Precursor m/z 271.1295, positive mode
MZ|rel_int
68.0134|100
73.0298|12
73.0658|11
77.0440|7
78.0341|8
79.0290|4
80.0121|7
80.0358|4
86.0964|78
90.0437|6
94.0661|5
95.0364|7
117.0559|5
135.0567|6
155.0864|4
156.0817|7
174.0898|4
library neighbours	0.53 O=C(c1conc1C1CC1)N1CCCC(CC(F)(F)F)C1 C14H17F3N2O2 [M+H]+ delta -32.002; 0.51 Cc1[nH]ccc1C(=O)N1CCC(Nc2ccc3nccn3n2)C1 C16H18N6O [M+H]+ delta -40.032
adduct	[M+H]+
formula	C12H18N2O5
diagnostic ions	86.0964 = leucine/isoleucine immonium
smiles	Cc1onc(CO)c1C(=O)NC(CC(C)C)C(=O)O
instrument	Bruker timsTOF Pro 2
collision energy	60 eV
ccs	160.7
